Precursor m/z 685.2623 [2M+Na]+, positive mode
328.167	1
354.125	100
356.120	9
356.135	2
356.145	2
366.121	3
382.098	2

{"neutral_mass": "331.1354", "formula": "C17H21N3O2S", "rdbe": "9", "instrument": "Bruker timsTOF Pro 2", "collision_energy": "20 eV", "ccs": "250.9"}
